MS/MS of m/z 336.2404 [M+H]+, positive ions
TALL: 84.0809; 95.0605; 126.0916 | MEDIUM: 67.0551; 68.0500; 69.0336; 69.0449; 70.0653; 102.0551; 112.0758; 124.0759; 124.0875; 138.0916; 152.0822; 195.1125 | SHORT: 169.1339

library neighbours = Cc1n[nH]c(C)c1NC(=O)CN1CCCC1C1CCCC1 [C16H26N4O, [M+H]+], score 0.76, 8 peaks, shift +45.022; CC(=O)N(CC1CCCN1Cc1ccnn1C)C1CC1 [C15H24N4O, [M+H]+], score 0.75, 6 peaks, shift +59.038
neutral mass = 335.2321
formula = C17H29N5O2
diagnostic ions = 84.0809 = tetrahydropyridinium (piperidine type)
groups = amide, urea, piperidine, pyrazole
smiles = CC(C)CNC(=O)N1CCCC(C(=O)N(C)CCn2cccn2)C1
instrument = Bruker timsTOF Pro 2
collision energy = 60 eV
ccs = 177.2
